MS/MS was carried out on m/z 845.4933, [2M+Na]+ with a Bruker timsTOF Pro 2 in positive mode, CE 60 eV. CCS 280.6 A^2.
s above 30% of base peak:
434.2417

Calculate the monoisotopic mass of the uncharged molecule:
411.2522
Molecular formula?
C24H33N3O3
